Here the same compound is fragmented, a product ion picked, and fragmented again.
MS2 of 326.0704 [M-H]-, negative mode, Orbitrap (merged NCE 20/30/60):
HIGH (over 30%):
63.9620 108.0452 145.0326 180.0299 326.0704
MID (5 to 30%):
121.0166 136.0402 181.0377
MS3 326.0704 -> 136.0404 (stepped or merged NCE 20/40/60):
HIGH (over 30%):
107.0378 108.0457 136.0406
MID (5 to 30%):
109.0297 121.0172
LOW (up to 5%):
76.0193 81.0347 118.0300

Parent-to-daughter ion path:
C14H16NO6S- -(C7H10O4S)-> C7H6NO2-
{"formula": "C14H17NO6S", "smiles": "C(=O)(O)c1cc(NS(=O)(=O)C2=CCCCC2)c(O)c(OC)c1"}
